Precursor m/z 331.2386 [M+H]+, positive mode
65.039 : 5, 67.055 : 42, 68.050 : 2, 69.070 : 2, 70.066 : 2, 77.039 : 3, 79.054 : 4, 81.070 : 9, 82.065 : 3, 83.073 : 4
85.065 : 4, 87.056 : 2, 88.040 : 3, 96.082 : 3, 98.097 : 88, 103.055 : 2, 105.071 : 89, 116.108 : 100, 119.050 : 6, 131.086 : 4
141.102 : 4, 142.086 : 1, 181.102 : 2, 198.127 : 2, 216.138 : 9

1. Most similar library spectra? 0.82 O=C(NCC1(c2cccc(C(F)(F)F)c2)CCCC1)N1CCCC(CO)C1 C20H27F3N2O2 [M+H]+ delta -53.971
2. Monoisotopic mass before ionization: 330.2307
3. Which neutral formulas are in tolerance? C13H30N8S (-0.3 ppm), C20H30N2O2 (+1.8 ppm), C15H31ClN6 (+4.4 ppm); 14 CHNOPSFCl formulas within 10 ppm
4. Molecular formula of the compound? C20H30N2O2
5. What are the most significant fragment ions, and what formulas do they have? 216.138 C14H18NO+; 116.108 C6H14NO+; 105.071 C8H9+; 98.097 C6H12N+; 67.055 C5H7+
6. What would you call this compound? 3-[(3-hydroxycyclobutyl)methyl]-3-methyl-1-{[1-(3-methylphenyl)cyclopentyl]methyl}urea
7. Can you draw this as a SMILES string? Cc1cccc(C2(CNC(=O)N(C)CC3CC(O)C3)CCCC2)c1
8. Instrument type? Bruker timsTOF Pro 2
9. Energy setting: 40 eV
10. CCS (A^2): 180.6
